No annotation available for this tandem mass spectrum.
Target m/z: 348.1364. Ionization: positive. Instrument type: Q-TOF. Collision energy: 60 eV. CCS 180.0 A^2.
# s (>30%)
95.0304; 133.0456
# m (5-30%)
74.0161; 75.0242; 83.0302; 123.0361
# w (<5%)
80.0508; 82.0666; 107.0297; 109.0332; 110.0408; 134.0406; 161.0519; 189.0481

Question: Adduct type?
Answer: [M+H]+
Question: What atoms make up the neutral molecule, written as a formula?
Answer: C17H18FN3O4
Question: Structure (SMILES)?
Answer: COC1CC(CO)N(C(=O)c2ccc(=O)n(-c3ccccc3F)n2)C1
